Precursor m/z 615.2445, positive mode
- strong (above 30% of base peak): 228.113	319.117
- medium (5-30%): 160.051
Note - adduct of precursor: [2M+Na]+. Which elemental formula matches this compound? C16H16N4O2. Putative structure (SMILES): O=C(Nc1nc2ccccc2n1C1CCCC1)c1ccon1. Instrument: Bruker timsTOF Pro 2. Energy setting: 40 eV. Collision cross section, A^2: 264.0.
